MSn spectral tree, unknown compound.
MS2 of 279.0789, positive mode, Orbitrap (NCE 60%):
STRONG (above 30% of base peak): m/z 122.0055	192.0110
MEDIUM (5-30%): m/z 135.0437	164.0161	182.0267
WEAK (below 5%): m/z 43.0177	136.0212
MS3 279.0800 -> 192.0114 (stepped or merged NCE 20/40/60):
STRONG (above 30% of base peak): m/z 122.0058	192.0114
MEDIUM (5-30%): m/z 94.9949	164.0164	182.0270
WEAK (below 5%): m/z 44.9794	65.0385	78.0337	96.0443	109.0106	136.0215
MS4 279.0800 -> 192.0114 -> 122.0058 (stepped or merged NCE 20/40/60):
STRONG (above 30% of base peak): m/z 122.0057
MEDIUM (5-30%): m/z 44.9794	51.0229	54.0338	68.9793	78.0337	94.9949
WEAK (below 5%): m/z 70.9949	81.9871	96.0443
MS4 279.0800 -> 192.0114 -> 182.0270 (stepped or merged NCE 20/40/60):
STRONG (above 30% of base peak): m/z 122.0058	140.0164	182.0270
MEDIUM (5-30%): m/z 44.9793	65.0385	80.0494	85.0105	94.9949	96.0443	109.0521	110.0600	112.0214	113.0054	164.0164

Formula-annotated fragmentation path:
C13H15N2O3S+ -(C4H9NO)-> C9H6NO2S+ -(C3H2O2)-> C6H4NS+
Precursor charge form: [M+H]+
Suggest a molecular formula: C13H14N2O3S
Candidate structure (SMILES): CC1(O)CN(C(=O)c2ccc3c(c2)NC(=O)CS3)C1
